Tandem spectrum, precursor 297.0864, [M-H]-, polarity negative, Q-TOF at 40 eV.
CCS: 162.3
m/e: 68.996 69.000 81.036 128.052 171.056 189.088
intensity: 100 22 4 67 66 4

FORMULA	C14H13F3N2O2
FRAGMENTS	171.056 C10H7N2O-; 68.996 CF3-
SMILES	O=C(NCCC(O)C(F)(F)F)c1ccnc2ccccc12
